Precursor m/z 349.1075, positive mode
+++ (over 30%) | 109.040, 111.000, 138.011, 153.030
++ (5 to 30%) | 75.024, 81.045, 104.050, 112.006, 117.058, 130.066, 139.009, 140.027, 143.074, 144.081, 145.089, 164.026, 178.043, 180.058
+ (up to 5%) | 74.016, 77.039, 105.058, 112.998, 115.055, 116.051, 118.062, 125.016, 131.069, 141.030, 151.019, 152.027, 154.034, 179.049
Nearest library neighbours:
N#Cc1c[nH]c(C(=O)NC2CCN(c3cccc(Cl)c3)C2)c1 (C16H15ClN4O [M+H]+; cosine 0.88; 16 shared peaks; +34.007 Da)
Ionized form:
[M+H]+
Exact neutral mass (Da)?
348.0989
Which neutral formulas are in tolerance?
C13H24Cl2F2N2S (-0.9 ppm), C8H19Cl2FN8O2 (+2.9 ppm), C16H17ClN4O3 (+3.8 ppm), C9H22FN4O5PS (-8.7 ppm); 106 CHNOPSFCl formulas within 10 ppm
Which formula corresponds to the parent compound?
C16H17ClN4O3
Please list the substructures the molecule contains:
carboxylic acid, amide, aniline nitrogen, benzene ring, pyrrolidine, pyrazole, aryl chloride
Connectivity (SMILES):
Cn1nc(C(=O)O)cc1C(=O)NC1CCN(c2cccc(Cl)c2)C1
Which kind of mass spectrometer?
Bruker timsTOF Pro 2
Collision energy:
60 eV
CCS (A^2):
189.2
